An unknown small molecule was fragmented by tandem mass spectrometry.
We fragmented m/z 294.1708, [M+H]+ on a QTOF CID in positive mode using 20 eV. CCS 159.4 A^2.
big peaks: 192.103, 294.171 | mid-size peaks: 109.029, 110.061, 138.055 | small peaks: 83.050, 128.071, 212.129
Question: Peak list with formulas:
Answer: 192.103 C11H14NO2+; 138.055 C7H8NO2+; 110.061 C6H8NO+; 109.029 C6H5O2+; 83.050 C5H7O+
Question: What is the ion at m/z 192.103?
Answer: C11H14NO2+
Question: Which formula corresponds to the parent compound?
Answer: C16H23NO4
Question: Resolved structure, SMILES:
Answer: Cc1ccoc1C(=O)N1CCC(OCC2CCOC2)CC1
